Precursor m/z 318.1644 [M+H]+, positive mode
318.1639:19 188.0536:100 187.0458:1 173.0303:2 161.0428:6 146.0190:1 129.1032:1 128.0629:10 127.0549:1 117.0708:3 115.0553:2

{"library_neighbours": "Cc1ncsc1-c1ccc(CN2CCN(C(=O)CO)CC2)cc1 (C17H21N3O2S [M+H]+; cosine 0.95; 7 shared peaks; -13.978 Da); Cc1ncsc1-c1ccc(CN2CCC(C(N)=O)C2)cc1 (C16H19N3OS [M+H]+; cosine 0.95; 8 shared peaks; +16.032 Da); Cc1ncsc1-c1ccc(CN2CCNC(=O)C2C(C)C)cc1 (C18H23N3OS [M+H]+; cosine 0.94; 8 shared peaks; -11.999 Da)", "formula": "C17H23N3OS", "fragments": "188.0536 C11H10NS+; 128.0629 C10H8+; 117.0708 C9H9+", "groups": "alcohol, tertiary amine, benzene ring, piperazine, thiazole", "smiles": "Cc1ncsc1-c1ccc(CN2CCN(CCO)CC2)cc1", "instrument": "Bruker timsTOF Pro 2", "collision_energy": "20/40/60 eV combined", "ccs": "188.3"}
